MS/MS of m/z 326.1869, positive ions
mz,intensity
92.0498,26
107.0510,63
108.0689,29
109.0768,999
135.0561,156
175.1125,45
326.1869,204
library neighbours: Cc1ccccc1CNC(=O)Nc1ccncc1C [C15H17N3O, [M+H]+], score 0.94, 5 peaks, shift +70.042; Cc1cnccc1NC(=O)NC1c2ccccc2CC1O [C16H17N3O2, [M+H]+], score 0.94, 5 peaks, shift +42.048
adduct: [M+H]+
formula: C19H23N3O2
fragments: 135.0561 C7H7N2O+, 109.0768 C6H9N2+, 107.0510 C7H7O+
smiles: Cc1cnccc1NC(=O)NCc1ccccc1OC1CCCC1
instrument: Bruker timsTOF Pro 2
collision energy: 20/40/60 eV combined
ccs: 184.4
